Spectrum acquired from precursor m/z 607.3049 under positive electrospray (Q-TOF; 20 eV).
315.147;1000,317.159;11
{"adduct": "[2M+Na]+", "formula": "C19H20N2O"}
